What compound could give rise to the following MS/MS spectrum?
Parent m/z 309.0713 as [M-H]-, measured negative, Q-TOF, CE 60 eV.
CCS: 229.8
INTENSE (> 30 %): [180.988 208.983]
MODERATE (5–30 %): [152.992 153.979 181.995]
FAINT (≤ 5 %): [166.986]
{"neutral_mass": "310.0787", "formula": "C14H15FN2O3S", "name": "N-(6-fluoro-4-methoxy-1,3-benzothiazol-2-yl)oxane-2-carboxamide", "smiles": "COc1cc(F)cc2sc(NC(=O)C3CCCCO3)nc12"}
